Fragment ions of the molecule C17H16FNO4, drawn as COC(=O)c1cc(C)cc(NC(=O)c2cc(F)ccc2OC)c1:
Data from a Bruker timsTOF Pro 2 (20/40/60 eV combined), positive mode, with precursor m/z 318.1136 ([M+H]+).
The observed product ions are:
153.035 / 1000 | 286.088 / 318 | 95.029 / 176 | 110.017 / 173 | 318.114 / 85 | 138.012 / 56 | 97.045 / 43 | 77.039 / 27
Ion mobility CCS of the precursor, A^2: 177.6
